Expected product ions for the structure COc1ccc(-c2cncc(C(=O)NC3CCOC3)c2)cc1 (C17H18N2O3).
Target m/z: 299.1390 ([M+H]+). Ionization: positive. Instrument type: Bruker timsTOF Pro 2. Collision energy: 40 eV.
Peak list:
5-30%	171.0682 [C11H9NO+]; 256.1209 [C15H16N2O2+]; 284.1156 [C16H16N2O3+]
>30%	169.0529 [C11H7NO+]; 184.0764 [C12H10NO+]; 185.0829 [C12H11NO+]; 212.0710 [C13H10NO2+]; 214.0785; 229.0975 [C13H13N2O2+]; 271.1074 [C15H15N2O3+]; 299.1389 [C17H19N2O3+]
Ion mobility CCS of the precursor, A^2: 180.3
